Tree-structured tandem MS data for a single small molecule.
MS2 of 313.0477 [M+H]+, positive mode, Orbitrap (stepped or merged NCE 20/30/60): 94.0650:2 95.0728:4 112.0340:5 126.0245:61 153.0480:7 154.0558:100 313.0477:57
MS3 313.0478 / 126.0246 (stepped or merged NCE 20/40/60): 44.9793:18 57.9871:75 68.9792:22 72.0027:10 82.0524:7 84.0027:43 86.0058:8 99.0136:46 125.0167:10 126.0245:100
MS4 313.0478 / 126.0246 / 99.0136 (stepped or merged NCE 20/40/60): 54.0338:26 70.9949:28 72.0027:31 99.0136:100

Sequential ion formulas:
C13H14FN2O2S2+, minus C8H8FO2S gives C5H6N2S+, minus CHN gives C4H5NS+
1. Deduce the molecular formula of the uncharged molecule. C13H13FN2O2S2
2. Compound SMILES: O=S(=O)(Nc1nc2c(s1)CCCC2)c1ccc(F)cc1
